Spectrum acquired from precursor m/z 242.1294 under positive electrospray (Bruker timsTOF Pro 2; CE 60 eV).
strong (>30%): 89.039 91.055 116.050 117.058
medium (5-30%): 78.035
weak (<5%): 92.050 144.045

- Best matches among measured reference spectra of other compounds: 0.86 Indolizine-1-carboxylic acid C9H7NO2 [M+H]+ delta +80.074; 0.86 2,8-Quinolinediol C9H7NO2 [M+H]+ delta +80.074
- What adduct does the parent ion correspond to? [M+H]+
- Anyone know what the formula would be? C14H15N3O
- Main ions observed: 144.045 C9H6NO+; 117.058 C8H7N+; 116.050 C8H6N+; 78.035 C5H4N+
- Annotated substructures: amide, nitrile, pyridine
- Identity: N-(1-cyanobutan-2-yl)indolizine-2-carboxamide
- SMILES: CCC(CC#N)NC(=O)c1cc2ccccn2c1
